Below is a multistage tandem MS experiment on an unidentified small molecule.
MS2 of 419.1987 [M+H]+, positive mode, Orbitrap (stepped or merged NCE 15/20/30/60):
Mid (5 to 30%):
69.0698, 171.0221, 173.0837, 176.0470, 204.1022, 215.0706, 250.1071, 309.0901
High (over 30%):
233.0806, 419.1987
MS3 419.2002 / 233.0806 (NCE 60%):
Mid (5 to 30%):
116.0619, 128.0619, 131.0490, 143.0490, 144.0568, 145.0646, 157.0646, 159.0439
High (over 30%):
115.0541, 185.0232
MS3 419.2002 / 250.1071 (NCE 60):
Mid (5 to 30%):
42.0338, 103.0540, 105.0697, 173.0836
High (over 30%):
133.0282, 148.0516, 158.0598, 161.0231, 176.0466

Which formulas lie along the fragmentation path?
C22H31N2O4S+, minus C9H18N2S gives C13H13O4+
C22H31N2O4S+, minus C9H15NS gives C13H16NO4+
FORMULA: C22H30N2O4S
SMILES: COc1ccc(OC)c(C2NC(=S)NC(C)=C2C(=O)OC2CCC(C)C(C)C2)c1
NAME: 3,4-dimethylcyclohexyl 4-(2,5-dimethoxyphenyl)-6-methyl-2-thioxo-1,2,3,4-tetrahydropyrimidine-5-carboxylate
